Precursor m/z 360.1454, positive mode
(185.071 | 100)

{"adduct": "[M+H]+", "formula": "C20H17N5O2", "fragments": "185.071 C11H9N2O+", "rdbe": "15", "smiles": "Cc1c(C(=O)NCc2nccnc2-c2ccco2)cnn1-c1ccccc1", "instrument": "Orbitrap ID-X", "collision_energy": "NCE 30"}
